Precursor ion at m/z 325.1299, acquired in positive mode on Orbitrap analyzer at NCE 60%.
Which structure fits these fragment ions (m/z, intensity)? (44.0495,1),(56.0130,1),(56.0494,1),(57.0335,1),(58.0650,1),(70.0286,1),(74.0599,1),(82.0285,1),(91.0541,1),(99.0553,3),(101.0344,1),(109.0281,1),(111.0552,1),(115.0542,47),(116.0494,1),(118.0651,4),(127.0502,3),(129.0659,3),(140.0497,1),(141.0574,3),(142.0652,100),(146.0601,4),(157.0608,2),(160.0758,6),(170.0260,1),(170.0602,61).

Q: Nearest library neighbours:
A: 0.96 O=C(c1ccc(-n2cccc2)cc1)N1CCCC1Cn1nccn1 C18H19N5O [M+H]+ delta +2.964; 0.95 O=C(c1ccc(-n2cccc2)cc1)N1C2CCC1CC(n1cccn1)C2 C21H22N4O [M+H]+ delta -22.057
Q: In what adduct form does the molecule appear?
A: [M+H]+
Q: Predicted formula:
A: C17H16N4O3
Q: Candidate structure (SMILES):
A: O=C1CNC(=O)N1C1CN(C(=O)c2ccc(-n3cccc3)cc2)C1
